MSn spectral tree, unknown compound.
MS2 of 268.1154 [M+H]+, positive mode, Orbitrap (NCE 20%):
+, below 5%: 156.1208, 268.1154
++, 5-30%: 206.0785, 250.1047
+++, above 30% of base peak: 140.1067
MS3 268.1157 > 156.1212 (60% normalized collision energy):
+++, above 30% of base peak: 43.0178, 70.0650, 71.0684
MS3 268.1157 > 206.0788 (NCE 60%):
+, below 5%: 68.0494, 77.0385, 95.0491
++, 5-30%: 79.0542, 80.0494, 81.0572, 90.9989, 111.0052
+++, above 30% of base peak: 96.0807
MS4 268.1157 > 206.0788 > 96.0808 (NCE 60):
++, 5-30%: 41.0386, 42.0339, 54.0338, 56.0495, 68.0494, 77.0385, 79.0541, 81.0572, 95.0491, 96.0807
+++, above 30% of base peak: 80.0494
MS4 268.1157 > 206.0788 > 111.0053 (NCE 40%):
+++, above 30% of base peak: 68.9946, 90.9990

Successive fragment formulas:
C11H17F3NO3+ -(C2H6O2)-> C9H11F3NO+ -(C3HF3O)-> C6H10N+
C11H17F3NO3+ -(C2H6O2)-> C9H11F3NO+ -(C6H9N)-> C3H2F3O+
FORMULA: C11H16F3NO3
SMILES: O=C(O)CCC1CCCN(C(=O)CC(F)(F)F)C1
